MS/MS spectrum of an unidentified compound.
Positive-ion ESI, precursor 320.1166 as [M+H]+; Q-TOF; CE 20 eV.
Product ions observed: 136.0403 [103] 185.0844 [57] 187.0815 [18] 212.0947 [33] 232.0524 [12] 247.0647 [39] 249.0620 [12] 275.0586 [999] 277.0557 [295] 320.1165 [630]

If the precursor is [M+H]+, then M = 320.1166 - 1.0073 = 319.1093 Da.
Taking C16H18ClN3O2 from the 54 candidates at 10 ppm (+1.8 ppm error, RDBE 9).
Fragment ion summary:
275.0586 C14H12ClN2O2+, loss of dimethylamine or ethylamine (C2H7N)
247.0647 C13H12ClN2O+, loss of C3H7NO
185.0844 C9H14ClN2+, loss of C7H5NO2
136.0403 C7H6NO2+, loss of C9H13ClN2
Parts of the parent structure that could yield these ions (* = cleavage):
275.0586 *Cc1cc(NC(=O)c2ccc(C)[nH]c2=O)ccc1Cl
185.0844 *Nc1ccc(Cl)c(CN(C)C)c1
136.0403 *C(=O)c1ccc(C)[nH]c1=O
Taken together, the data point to Cc1ccc(C(=O)Nc2ccc(Cl)c(CN(C)C)c2)c(=O)[nH]1 (C16H18ClN3O2).
